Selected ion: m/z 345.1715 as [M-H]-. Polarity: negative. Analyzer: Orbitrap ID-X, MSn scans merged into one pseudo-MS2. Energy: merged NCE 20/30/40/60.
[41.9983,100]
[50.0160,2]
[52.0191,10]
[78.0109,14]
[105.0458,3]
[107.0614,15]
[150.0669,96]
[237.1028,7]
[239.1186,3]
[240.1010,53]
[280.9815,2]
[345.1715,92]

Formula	C21H22N4O
Fragments	240.1010 C13H12N4O-, 237.1028 C15H13N2O-, 150.0669 C7H8N3O-, 107.0614 C6H7N2-, 105.0458 C6H5N2-, 41.9983 CNO-
Groups	amide, benzene ring, pyridine, pyrazole
Smiles	Cc1ccc(CC(NC(=O)c2n[nH]c3c2CCC3)c2ccccn2)cc1
